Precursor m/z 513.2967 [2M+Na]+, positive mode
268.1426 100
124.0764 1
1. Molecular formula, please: C14H19N3O
2. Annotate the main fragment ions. 268.1426 C14H19N3NaO+
3. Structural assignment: c12[nH]nc(C(=O)N3CCC4CCCC43)c1CCC2
4. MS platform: Bruker timsTOF Pro 2
5. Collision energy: 20/40/60 eV combined
6. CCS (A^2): 238.0
